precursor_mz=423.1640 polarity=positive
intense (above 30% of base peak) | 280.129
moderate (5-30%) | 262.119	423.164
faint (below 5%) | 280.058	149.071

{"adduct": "[M+H]+", "candidate_formulas": "C20H21F3N4O3 (+0.4 ppm), C14H31FN2O7S2 (+2.5 ppm), C12H20F2N10O5 (-4.5 ppm); 94 CHNOPSFCl formulas within 5 ppm", "formula": "C20H21F3N4O3", "smiles": "O=C(Cn1nc(C(=O)N2CCOCC2)cc1C1CC1)Nc1cccc(C(F)(F)F)c1", "instrument": "Orbitrap ID-X", "collision_energy": "NCE 20"}
